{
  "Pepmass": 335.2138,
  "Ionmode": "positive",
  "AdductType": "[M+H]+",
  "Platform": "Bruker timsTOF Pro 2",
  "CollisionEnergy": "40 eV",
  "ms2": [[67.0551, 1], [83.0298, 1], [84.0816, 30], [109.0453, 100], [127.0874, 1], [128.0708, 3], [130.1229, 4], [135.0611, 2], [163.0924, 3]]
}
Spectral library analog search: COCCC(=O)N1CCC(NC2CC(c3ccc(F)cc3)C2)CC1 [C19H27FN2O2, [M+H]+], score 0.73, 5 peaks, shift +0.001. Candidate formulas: C19H27FN2O2 (+2.6 ppm), C9H25F3N8O2 (+3.8 ppm), C22H26N2O (+6.0 ppm), C17H35O2PS (-9.0 ppm), C24H27F (-9.4 ppm); 22 CHNOPSFCl formulas within 10 ppm. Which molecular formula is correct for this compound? C19H27FN2O2. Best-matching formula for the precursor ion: C19H28FN2O2+. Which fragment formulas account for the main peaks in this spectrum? 163.0924 C11H12F+; 130.1229 C7H16NO+; 128.0708 C6H10NO2+; 109.0453 C7H6F+; 84.0816 C5H10N+. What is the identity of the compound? N-[cyclobutyl(4-fluorophenyl)methyl]-4-ethoxypiperidine-1-carboxamide. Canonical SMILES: CCOC1CCN(C(=O)NC(c2ccc(F)cc2)C2CCC2)CC1.
